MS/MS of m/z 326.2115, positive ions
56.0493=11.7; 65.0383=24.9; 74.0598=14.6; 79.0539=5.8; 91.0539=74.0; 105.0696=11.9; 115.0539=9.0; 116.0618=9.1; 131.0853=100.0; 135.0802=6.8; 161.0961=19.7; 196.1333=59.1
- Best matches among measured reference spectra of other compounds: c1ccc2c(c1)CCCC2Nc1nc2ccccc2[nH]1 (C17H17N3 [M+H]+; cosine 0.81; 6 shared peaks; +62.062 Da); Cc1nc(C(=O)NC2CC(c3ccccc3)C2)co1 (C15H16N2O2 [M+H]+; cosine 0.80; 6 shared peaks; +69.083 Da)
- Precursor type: [M+H]+
- From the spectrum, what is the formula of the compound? C21H27NO2
- Note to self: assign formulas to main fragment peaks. 196.1333 C11H18NO2+; 161.0961 C11H13O+; 131.0853 C10H11+; 105.0696 C8H9+; 91.0539 C7H7+; 74.0598 C3H8NO+; 65.0383 C5H5+; 56.0493 C3H6N+
- Class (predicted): Tetralins
- Identify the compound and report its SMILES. CCc1ccccc1OCC(O)CNC1CCCc2ccccc21
- Instrument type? Orbitrap ID-X, MSn scans merged into one pseudo-MS2
- Collision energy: stepped or merged NCE 15/20/40/60
